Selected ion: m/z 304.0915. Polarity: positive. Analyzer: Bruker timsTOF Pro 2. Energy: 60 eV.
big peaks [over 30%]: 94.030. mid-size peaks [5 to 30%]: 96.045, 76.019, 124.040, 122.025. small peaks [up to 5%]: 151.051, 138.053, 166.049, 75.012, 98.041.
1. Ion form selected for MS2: [M+H]+
2. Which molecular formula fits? C12H12F3N3O3
3. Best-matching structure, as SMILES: NC(=O)C1CN(C(=O)c2cncc(O)c2)CC1C(F)(F)F
